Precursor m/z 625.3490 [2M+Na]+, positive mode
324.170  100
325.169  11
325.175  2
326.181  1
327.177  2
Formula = C17H23N3O2
Instrument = Bruker timsTOF Pro 2
Collision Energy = 20 eV
Ccs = 254.9
